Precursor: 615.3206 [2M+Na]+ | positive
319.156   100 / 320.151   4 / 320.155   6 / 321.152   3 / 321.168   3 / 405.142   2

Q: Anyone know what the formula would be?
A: C14H24N4OS
Q: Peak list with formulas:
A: 319.156 C14H24N4NaOS+
Q: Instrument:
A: Bruker timsTOF Pro 2
Q: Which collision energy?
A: 40 eV
Q: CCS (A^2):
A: 249.2
